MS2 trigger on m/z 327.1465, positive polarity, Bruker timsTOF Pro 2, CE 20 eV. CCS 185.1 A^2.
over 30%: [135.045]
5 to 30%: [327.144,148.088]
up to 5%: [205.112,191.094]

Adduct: [M+H]+
Formula: C17H18N4O3
Smiles: c1(CNC(=O)CN2CCc3cncnc3C2)ccc2c(c1)OCO2
